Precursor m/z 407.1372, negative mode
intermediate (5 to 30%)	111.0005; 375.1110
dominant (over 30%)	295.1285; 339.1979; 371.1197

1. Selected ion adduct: [M-H]-
2. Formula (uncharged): C20H25ClN2O5
3. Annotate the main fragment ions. 375.1110 C19H20ClN2O4-, 295.1285 C14H19N2O5-, 111.0005 C6H4Cl-
4. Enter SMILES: CCOC(=O)C1=C(COCCN)NC(C)=C(C(=O)OC)C1c1ccccc1Cl
5. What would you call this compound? Levamlodipine
6. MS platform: Orbitrap ID-X
7. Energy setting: NCE 20/30/60 merged
